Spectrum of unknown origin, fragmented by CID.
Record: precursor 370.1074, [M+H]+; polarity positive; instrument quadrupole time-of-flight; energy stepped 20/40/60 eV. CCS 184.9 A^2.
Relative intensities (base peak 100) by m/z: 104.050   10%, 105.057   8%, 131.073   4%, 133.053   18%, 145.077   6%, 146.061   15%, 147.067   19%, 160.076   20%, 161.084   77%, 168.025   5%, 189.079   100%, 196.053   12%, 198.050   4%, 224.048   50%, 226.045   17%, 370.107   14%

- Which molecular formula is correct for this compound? C18H16ClN5O2
- What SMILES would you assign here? CC(C(=O)N1CCOc2c(Cl)cccc21)n1nnc(-c2ccccc2)n1
